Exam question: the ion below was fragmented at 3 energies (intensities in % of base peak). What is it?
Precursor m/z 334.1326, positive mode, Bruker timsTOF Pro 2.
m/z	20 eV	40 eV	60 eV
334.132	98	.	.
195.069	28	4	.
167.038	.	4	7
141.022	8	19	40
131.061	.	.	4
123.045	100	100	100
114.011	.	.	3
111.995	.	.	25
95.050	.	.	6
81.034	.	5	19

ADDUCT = [M+H]+
FRAGMENTS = 195.069 C10H12ClN2+; 141.022 C6H6ClN2+; 123.045 C7H7O2+; 111.995 C5H3ClN+; 81.034 C5H5O+
FORMULA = C17H20ClN3O2
SMILES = Cc1cc(C(=O)NC2CCN(c3ccc(Cl)cn3)CC2)c(C)o1
